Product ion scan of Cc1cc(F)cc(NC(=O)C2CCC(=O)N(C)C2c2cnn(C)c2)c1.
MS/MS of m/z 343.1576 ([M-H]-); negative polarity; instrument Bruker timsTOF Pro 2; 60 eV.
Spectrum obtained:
131.104 (58), 124.056 (999), 107.057 (49), 93.034 (982)
Ion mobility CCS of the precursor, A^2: 203.6
